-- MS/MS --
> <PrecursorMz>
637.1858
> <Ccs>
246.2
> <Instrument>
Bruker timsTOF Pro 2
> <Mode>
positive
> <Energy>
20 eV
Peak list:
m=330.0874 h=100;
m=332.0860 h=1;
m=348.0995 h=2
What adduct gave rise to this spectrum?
[2M+Na]+
MolecularFormula:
C16H18ClNO3
